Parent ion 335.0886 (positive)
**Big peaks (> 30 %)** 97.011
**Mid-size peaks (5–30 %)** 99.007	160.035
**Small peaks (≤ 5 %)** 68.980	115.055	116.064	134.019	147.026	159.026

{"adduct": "[M+H]+", "neutral_mass": "334.0810", "candidate_formulas": "C8H11F5N6O3 (+0.1 ppm), C16H18N2O2S2 (+1.1 ppm), C13H19FN2O3S2 (-2.4 ppm), C11H18F4N2OS2 (+5.0 ppm), C9H21ClFN4O2PS (+5.3 ppm); 97 CHNOPSFCl formulas within 10 ppm", "formula": "C16H18N2O2S2", "rdbe": "9", "groups": "amide; thiophene", "smiles": "O=C(NCc1ccsc1)C1(C(=O)NCc2ccsc2)CCC1", "instrument": "Bruker timsTOF Pro 2", "collision_energy": "60 eV", "ccs": "182.7"}
